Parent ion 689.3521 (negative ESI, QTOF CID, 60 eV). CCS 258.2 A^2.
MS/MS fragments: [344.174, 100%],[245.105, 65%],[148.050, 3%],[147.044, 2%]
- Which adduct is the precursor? [2M-H]-
- Mass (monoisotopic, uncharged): 345.1801
- Assign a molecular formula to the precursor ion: C34H45N10O6-
- Key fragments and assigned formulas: 344.174 C17H22N5O3-; 245.105 C12H13N4O2-
- Peak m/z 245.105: C12H13N4O2-
- Which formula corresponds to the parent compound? C17H23N5O3
- Note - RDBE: 9
- Which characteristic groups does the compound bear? amide; alcohol; tertiary amine; piperidine; pyrrolidine; pyrazole; pyrimidine
- Please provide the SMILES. O=C(N1CCCC1)C1(O)CCCN(Cc2cc(=O)n3nccc3[nH]2)C1
